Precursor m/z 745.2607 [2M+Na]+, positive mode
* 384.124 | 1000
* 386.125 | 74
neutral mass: 361.1348
formula: C19H23NO4S
instrument: Bruker timsTOF Pro 2
collision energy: 20/40/60 eV combined
ccs: 255.6
